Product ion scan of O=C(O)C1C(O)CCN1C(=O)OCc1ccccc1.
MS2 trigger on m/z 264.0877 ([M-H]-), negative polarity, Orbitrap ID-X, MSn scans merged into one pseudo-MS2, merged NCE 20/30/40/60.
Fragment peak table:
ion 41.9983: 47 <CNO->; ion 56.0140: 10 <C2H2NO->; ion 66.0344: 3 <C4H4N->; ion 100.0035: 100 <C3H2NO3->; ion 107.0498: 16 <C7H7O->; ion 156.0295: 6 <C6H6NO4->; ion 202.0866: 3 <C12H12NO2->; ion 264.0868: 17 <C13H14NO5->
